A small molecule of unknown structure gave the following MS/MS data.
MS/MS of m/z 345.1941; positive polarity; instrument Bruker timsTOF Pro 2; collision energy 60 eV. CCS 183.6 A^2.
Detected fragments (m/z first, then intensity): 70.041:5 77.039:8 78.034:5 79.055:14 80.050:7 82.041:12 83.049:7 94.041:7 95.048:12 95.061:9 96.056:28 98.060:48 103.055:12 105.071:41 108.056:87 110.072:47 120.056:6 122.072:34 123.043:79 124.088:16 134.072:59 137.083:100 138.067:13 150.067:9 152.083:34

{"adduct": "[M+H]+", "neutral_mass": "344.1848", "precursor_ion": "C18H25N4O3+", "fragments": "137.083 C6H9N4+, 134.072 C7H8N3+, 123.043 C7H7O2+, 122.072 C6H8N3+, 110.072 C5H8N3+, 108.056 C5H6N3+, 105.071 C8H9+, 98.060 C5H8NO+", "formula": "C18H24N4O3", "rdbe": "9", "groups": "amide, benzene ring", "smiles": "Cc1cccc(C)c1OCC(=O)N(C)CC1OCCC1c1ncn[nH]1", "name": "2-(2,6-dimethylphenoxy)-N-methyl-N-{[(2S,3S)-3-(1H-1,2,4-triazol-5-yl)oxolan-2-yl]methyl}acetamide"}
